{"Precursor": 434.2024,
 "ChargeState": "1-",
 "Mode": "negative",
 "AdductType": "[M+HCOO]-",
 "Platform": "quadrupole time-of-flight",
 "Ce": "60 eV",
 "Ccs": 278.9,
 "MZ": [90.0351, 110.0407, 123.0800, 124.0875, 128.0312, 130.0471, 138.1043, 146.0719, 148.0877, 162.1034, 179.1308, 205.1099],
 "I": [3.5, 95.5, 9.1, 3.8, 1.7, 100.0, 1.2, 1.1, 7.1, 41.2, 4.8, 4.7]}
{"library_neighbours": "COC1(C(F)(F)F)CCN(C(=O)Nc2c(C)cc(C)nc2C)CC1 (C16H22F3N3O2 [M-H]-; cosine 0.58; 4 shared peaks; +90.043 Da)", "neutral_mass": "389.2039", "formula": "C17H26F3N5O2", "rdbe": "6", "smiles": "COC1(C(F)(F)F)CCN(C(=O)NC2CCc3nnc(C(C)C)n3C2)CC1"}
